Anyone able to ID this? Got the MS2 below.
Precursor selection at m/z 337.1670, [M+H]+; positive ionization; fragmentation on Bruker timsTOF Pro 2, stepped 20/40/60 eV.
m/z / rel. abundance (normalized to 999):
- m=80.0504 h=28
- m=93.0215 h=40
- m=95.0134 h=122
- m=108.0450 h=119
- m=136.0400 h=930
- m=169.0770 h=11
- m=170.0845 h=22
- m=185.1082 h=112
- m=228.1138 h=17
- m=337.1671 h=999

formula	C19H20N4O2
smiles	COc1ccc(C(=O)N2CCCC(c3nc4ccccc4[nH]3)C2)cn1
